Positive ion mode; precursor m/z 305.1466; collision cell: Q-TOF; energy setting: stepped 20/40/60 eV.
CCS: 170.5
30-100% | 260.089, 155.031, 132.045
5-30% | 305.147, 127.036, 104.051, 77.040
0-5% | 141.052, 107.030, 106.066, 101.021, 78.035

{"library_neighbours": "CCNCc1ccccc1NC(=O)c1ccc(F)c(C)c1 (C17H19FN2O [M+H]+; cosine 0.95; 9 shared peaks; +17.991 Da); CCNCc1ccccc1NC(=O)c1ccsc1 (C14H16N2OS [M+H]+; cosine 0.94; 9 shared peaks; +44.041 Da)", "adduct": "[M+H]+", "formula": "C17H18F2N2O", "smiles": "c1cccc(CNCC)c1NC(=O)c1cc(F)c(C)cc1F"}
